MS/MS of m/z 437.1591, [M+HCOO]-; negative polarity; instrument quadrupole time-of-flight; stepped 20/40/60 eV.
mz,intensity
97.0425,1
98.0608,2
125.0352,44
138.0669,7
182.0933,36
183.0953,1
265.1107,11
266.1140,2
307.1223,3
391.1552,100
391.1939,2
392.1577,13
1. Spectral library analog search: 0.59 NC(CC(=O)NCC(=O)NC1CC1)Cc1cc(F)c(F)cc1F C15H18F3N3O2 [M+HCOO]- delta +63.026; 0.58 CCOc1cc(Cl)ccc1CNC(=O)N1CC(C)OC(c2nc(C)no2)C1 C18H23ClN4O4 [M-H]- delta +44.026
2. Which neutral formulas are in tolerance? C19H25ClN4O3 (-1.6 ppm), C17H22ClFN8 (-7.9 ppm), C13H25FN8OS2 (+8.2 ppm); 129 CHNOPSFCl formulas within 10 ppm
3. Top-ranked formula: C19H25ClN4O3
4. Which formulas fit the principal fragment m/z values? 391.1552 C19H24ClN4O3-, 265.1107 C14H18ClN2O-, 182.0933 C8H12N3O2-, 138.0669 C6H8N3O-, 125.0352 C5H5N2O2-
5. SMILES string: Cc1noc(C2CN(C(=O)NC(c3ccccc3Cl)C(C)C)CC(C)O2)n1
